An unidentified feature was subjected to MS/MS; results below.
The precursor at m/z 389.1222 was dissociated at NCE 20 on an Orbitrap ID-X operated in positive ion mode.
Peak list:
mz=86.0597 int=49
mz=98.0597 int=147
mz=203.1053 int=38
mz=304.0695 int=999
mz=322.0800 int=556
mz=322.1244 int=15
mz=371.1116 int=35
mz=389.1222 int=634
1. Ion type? [M+H]+
2. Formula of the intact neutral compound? C19H15F3N4O2
3. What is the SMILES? c1(CN2CCCC2=O)cccc(NC(=O)c2cnc(C(F)(F)F)c(C#N)c2)c1
